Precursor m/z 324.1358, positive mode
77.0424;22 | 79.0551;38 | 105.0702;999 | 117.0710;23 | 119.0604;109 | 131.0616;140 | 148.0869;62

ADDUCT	[M+H]+
CANDIDATE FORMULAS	C15H24ClF2NS (-0.3 ppm), C16H22NO4P (-0.4 ppm), C9H22N7O2PS (-2.5 ppm), C18H17N3O3 (+4.7 ppm), C13H26ClN3S2 (+8.8 ppm); 40 CHNOPSFCl formulas within 10 ppm
FORMULA	C18H17N3O3
FRAGMENTS	131.0616 C8H7N2+, 119.0604 C7H7N2+, 105.0702 C8H9+, 79.0551 C6H7+
SMILES	CC(NC(=O)Cn1c(-c2ccccc2)noc1=O)c1ccccc1
INSTRUMENT	Bruker timsTOF Pro 2
COLLISION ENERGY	40 eV
CCS	182.0
